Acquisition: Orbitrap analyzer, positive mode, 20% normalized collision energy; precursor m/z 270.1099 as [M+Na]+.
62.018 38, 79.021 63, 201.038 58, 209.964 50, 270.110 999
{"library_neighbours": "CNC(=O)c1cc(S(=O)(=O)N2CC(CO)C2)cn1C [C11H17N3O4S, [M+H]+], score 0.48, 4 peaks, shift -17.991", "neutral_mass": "247.1208", "formula": "C14H17NO3", "name": "1-(3,4-dimethylphenyl)-6-oxopiperidine-3-carboxylic acid", "smiles": "Cc1ccc(N2CC(C(=O)O)CCC2=O)cc1C"}
